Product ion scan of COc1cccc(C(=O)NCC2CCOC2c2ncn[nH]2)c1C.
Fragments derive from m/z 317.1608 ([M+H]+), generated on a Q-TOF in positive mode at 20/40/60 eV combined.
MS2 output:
abundant (over 30%): m/z 91.055 [C7H7+] / 149.060 [C9H9O2+]
less abundant (5 to 30%): m/z 152.082 [C7H10N3O+] / 317.161 [C16H21N4O3+]
low abundance (up to 5%): m/z 77.039 [C6H5+] / 93.071 [C7H9+] / 121.065 [C8H9O+] / 122.072 [C6H8N3+] / 140.082 [C6H10N3O+]
CCS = 175.4
